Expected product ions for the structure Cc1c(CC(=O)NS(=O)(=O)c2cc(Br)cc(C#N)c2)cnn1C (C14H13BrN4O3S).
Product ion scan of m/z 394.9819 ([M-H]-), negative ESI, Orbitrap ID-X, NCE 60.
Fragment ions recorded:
# BIG PEAKS (> 30 %)
78.9185 / 195.9406
# MID-SIZE PEAKS (5–30 %)
41.9982 / 179.9457 / 194.9566
# SMALL PEAKS (≤ 5 %)
63.9621 / 115.0301 / 116.0141
